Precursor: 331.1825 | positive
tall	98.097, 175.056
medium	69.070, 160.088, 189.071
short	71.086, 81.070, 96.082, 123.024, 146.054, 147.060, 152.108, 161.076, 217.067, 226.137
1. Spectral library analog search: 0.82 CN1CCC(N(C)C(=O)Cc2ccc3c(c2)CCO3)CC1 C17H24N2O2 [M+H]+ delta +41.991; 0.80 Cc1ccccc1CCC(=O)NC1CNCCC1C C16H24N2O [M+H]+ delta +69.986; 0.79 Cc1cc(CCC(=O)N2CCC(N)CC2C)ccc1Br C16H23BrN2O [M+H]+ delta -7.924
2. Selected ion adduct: [M+H]+
3. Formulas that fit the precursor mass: C16H24F2N2O3 (-0.8 ppm), C19H23FN2O2 (+2.6 ppm), C24H23F (-9.6 ppm), C12H28FN2O5P (+9.8 ppm); 39 CHNOPSFCl formulas within 10 ppm
4. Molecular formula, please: C19H23FN2O2
5. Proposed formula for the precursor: C19H24FN2O2+
6. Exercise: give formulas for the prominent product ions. 189.071 C12H10FO+, 175.056 C11H8FO+, 98.097 C6H12N+, 69.070 C5H9+
7. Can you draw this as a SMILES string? C1(C)(NC(=O)CCc2ccc(-c3ccccc3F)o2)CCNCC1
8. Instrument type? Bruker timsTOF Pro 2
9. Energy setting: 40 eV
10. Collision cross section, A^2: 175.0
